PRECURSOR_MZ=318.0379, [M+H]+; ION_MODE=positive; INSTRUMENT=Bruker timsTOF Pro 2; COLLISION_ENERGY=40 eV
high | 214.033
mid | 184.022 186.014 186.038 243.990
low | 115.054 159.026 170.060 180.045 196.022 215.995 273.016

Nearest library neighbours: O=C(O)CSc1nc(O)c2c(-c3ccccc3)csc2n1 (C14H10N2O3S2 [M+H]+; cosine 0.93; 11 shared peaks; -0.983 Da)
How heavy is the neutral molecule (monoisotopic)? 317.0293
Neutral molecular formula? C14H11N3O2S2
Major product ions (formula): 273.016 C13H9N2OS2+; 243.990 C12H6NOS2+
Which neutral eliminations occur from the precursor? CH3NO (formamide (or NH3 + CO)) to 273.016
Which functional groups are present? amide, thioether, benzene ring, thiophene, pyrimidine
Annotated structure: NC(=O)CSc1nc(O)c2c(-c3ccccc3)csc2n1
